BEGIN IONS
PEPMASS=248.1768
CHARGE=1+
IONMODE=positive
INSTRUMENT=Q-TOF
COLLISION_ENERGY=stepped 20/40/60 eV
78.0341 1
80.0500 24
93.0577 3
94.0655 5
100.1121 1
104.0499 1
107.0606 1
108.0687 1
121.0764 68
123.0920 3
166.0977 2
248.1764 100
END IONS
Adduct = [M+H]+
Formula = C14H21N3O
Smiles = CN(Cc1ccncc1)C(=O)NC1CCCCC1
